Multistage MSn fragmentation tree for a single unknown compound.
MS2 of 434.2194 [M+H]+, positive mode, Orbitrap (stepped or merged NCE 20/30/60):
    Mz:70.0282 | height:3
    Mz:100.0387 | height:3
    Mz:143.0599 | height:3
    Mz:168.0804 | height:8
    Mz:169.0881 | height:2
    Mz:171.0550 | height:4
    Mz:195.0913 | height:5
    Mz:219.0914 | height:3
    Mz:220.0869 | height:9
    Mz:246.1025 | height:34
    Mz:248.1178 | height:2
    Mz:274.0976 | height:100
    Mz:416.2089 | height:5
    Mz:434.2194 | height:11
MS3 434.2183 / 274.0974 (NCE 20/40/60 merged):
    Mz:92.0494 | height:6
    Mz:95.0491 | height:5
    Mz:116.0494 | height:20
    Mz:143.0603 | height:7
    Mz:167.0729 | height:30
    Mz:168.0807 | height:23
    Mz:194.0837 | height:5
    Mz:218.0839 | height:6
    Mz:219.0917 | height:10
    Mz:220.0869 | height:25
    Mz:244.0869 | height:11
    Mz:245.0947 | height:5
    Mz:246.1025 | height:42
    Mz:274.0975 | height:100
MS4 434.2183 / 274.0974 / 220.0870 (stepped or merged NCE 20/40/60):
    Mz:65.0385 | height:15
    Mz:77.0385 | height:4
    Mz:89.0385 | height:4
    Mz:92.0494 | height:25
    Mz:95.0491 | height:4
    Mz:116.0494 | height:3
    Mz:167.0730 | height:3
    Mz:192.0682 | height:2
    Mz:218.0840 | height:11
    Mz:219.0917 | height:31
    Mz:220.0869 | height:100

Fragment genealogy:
C24H28N5O3+, minus C7H16N2O2 gives C17H12N3O+
formula	C24H27N5O3
smiles	O=C(CCCCCCNC(=O)c1cnc(N(c2ccccc2)c2ccccc2)nc1)NO
